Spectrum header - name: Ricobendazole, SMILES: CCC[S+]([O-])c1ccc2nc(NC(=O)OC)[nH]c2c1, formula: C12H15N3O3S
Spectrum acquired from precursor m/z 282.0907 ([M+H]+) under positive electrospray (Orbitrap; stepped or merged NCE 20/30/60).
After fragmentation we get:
	240.043 (Intensität 100) C9H10N3O3S+
	208.017 (Intensität 82) C8H6N3O2S+
	159.043 (Intensität 67) C8H5N3O+
	191.015 (Intensität 32) C8H5N3OS+
	207.010 (Intensität 17) C8H5N3O2S+
	180.984 (Intensität 13)
	162.973 (Intensität 12)
	239.036 (Intensität 12) C9H9N3O3S+
	160.050 (Intensität 9) C8H6N3O+
	191.033 (Intensität 8)
	282.091 (Intensität 8) C12H16N3O3S+
	190.007 (Intensität 7) C8H4N3OS+
	191.069 (Intensität 6) C9H9N3O2+
	222.033 (Intensität 6) C9H8N3O2S+
